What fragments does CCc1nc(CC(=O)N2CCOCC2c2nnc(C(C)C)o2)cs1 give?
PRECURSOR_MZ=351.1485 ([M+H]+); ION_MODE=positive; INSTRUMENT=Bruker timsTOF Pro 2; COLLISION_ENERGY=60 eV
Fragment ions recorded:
154.033[209] 138.037[21] 128.033[55]
126.038[999] 113.071[286] 86.060[636]
72.991[39] 70.995[568]
CCS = 179.8
